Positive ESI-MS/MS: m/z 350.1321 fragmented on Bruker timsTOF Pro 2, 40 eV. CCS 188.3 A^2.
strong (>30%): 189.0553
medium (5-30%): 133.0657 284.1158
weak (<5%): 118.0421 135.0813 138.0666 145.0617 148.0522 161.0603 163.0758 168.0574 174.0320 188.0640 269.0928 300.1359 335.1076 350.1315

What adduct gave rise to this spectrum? [M+H]+. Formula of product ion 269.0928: C15H13N2O3+. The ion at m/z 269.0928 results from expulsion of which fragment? C2H5F2N. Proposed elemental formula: C17H17F2N3O3. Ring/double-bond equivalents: 10. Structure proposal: COc1ccc2oc(C(=O)Nc3c(C)nn(C(F)F)c3C)c(C)c2c1.
